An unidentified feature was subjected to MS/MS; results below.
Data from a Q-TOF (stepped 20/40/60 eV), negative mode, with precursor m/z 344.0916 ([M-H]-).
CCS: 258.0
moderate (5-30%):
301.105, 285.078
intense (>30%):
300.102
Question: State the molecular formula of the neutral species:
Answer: C16H16ClN5O2
Question: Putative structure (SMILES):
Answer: O=C(O)c1cc(C=Cc2c(Cl)c(C)nn2C)nc2c1c(C)nn2C
